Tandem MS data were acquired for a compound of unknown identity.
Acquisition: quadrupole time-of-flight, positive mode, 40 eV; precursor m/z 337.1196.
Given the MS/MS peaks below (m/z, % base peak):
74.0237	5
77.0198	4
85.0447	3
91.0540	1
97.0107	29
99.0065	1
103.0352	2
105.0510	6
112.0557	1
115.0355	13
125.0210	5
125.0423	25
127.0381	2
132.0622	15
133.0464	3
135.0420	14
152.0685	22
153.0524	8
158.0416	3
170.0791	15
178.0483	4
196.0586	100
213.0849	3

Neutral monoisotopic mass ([M+H]+): 337.1196 - 1.0073 = 336.1123 Da
The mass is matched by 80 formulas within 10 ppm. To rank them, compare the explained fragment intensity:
C14H19F3N2O2S +1.2 ppm, 100%
C9H17FN8O3S -1.5 ppm, 99%
C12H16N8O2S +1.9 ppm, 98%
C10H21N6O3PS -3.0 ppm, 98%
m/z 77.0198 cannot arise from C9H17FN8O3S, but from C14H19F3N2O2S it is readily C3H3F2+.
C14H19F3N2O2S was retained as the molecular formula: +1.2 ppm, RDBE 5, best fragment agreement.
The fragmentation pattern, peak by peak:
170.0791 C6H11F3NO+, loss of C8H9NOS
152.0685 C6H9F3N+, loss of C8H11NO2S
135.0420 C6H6F3+, loss of C8H14N2O2S
132.0622 C6H8F2N+, loss of C8H12FNO2S
125.0423 C7H9S+, loss of C7H11F3N2O2
115.0355 C6H5F2+, loss of C8H15FN2O2S
97.0107 C5H5S+, loss of C9H15F3N2O2
Possible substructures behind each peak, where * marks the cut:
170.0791 *N1CCC(O)(C(F)(F)F)CC1
152.0685 *N1CCC(*)(C(F)(F)F)CC1
125.0423 *C(C)Cc1cccs1
97.0107 *Cc1cccs1
In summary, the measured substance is CC(Cc1cccs1)NC(=O)N1CCC(O)(C(F)(F)F)CC1, of composition C14H19F3N2O2S.
